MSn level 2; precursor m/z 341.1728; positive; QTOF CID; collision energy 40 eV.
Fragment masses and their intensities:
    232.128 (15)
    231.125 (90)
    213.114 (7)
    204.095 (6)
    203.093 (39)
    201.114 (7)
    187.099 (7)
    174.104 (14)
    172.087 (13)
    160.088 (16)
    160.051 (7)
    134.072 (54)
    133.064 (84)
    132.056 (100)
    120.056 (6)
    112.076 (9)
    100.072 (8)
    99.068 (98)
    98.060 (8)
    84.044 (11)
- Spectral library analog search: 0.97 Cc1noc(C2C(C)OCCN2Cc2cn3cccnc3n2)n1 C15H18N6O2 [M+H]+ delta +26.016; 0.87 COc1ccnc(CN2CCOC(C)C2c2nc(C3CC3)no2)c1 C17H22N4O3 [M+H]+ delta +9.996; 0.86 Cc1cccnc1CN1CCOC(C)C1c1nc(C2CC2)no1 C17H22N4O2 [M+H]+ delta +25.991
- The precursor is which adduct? [M+H]+
- Write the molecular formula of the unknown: C17H20N6O2
- Fragment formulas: 231.125 C12H15N4O+; 134.072 C7H8N3+; 132.056 C7H6N3+
- Name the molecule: (2R,3S)-3-(3-cyclopropyl-1,2,4-oxadiazol-5-yl)-4-({imidazo[1,2-a]pyrimidin-2-yl}methyl)-2-methylmorpholine
- Write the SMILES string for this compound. CC1OCCN(Cc2cn3cccnc3n2)C1c1nc(C2CC2)no1
